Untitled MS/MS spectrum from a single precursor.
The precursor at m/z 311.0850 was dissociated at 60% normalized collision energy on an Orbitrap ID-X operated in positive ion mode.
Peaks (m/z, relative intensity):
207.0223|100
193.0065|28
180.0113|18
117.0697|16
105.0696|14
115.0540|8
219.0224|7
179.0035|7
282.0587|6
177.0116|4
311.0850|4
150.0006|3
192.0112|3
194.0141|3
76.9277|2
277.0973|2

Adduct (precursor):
[M+H]+
Give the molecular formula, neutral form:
C17H14N2O2S
Candidate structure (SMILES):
c1ccc2c(c1)CCN(c1nc3cc4c(cc3s1)OCO4)C2
